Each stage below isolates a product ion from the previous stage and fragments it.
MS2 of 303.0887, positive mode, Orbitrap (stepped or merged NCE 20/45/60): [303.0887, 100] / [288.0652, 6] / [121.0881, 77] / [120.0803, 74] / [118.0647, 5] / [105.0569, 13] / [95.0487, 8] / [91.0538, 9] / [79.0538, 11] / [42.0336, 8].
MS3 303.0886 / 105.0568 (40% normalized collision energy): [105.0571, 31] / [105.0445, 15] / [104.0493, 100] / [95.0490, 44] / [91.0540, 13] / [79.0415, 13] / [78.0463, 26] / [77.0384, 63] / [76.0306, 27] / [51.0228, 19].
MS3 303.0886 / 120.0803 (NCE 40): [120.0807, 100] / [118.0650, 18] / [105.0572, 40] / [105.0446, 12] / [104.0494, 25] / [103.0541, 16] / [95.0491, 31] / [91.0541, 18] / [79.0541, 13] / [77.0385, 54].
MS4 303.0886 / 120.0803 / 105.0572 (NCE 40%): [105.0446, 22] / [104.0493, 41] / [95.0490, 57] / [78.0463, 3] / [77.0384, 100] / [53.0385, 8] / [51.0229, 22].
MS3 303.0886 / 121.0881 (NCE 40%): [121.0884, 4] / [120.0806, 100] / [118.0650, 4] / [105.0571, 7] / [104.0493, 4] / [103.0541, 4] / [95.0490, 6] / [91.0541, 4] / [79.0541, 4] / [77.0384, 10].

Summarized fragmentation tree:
C12H14F3N4S+, minus C4H4F3N3S gives C8H10N+, minus CH3 gives C7H7N+
Adduct: [M+H]+
Formula: C12H13F3N4S
Smiles: CN(C)c1cccc(-n2c(C(F)(F)F)nn(C)c2=S)c1
